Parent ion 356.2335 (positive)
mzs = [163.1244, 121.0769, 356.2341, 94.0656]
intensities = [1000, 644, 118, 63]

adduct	[M+H]+
formula	C21H29N3O2
groups	amide, benzene ring, pyrazole
smiles	O=C(Cc1cccc(OC(C)C)c1)NC1CCCc2cn(C(C)C)nc21
instrument	Bruker timsTOF Pro 2
collision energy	stepped 20/40/60 eV
ccs	193.8
